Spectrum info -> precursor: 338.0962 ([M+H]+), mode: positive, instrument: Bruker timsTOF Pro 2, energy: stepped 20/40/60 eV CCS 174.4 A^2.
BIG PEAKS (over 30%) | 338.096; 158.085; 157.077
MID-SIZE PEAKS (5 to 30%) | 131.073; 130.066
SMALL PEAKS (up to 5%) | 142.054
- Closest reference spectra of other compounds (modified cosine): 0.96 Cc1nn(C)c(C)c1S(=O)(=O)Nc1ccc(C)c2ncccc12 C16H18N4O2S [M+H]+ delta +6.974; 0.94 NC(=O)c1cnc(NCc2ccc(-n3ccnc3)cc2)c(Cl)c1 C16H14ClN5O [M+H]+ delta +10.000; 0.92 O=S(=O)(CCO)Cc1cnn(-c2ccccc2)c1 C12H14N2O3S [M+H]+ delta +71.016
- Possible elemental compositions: C18H15N3O2S (+1.3 ppm), C13H16ClN7S (+3.8 ppm), C8H22ClFN5O2PS (-4.5 ppm), C10H19F4N3OS2 (-4.9 ppm), C8H21FN3O6PS (+4.9 ppm); 83 CHNOPSFCl formulas within 10 ppm
- Molecular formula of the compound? C18H15N3O2S
- What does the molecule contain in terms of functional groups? aniline nitrogen, nitrile, sulfonamide, benzene ring, pyridine
- Assigned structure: c1cnc2c(C)ccc(NS(=O)(=O)c3ccc(CC#N)cc3)c2c1
